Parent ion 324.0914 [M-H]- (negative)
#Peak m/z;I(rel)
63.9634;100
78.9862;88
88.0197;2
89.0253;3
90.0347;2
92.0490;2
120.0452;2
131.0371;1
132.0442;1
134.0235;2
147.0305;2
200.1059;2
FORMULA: C15H19NO5S
PRECURSOR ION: C15H18NO5S-
FRAGMENTS: 78.9862 CH3O2S-, 63.9634 O2S-
SMILES: c1(C(=O)O)cc(NC(=O)CC(C)C2CC2)cc(S(C)(=O)=O)c1
NAME: 3-(3-cyclopropylbutanamido)-5-methanesulfonylbenzoic acid
INSTRUMENT: Bruker timsTOF Pro 2
COLLISION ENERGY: 60 eV
CCS: 182.9
